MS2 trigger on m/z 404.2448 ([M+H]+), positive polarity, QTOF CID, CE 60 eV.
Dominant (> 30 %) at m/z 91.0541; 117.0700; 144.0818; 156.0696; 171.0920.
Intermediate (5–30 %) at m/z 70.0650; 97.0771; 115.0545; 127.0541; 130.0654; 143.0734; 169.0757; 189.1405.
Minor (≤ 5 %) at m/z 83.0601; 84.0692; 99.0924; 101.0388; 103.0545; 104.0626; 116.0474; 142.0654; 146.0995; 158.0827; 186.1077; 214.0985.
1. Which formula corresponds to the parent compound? C24H29N5O
2. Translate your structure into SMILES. c1(CN2CCN(CC(=O)NC(C)c3ccc(-n4ccnc4)cc3)CC2)ccccc1
3. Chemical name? 2-(4-benzylpiperazin-1-yl)-N-{1-[4-(1H-imidazol-1-yl)phenyl]ethyl}acetamide
